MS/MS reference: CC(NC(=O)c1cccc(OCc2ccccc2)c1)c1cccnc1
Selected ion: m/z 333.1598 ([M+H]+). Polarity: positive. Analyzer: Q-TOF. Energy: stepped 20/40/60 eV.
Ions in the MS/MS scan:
mz,intensity
91.055,174
93.034,51
105.058,20
106.066,77
121.029,281
121.077,231
155.086,20
211.076,59
225.103,21
242.106,77
333.160,999
CCS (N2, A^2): 186.5
